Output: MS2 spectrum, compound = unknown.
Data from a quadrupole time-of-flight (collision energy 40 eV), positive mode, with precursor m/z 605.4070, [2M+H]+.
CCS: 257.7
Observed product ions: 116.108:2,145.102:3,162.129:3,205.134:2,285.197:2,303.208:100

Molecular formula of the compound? C18H26N2O2. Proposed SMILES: O=C(NCCC1Cc2ccccc2C1)NC1CCC(O)CC1.
